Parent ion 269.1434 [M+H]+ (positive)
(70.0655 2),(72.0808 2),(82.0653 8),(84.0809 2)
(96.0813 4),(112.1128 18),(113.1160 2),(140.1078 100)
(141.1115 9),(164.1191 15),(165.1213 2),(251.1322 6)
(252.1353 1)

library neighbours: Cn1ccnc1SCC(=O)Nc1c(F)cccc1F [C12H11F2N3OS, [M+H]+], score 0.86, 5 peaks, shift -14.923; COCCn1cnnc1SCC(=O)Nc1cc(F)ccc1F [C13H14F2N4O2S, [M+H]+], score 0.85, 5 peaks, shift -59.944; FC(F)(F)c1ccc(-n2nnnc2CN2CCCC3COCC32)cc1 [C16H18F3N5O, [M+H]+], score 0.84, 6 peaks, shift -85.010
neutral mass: 268.1358
formula: C12H20N4OS
precursor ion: C12H21N4OS+
fragments: 140.1078 C8H14NO+, 112.1128 C7H14N+, 82.0653 C5H8N+
name: 1-{1-[(3-ethyl-1,2,4-thiadiazol-5-yl)amino]propan-2-yl}piperidin-2-one
smiles: CCc1nsc(NCC(C)N2CCCCC2=O)n1
instrument: Bruker timsTOF Pro 2
collision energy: 40 eV
ccs: 160.9
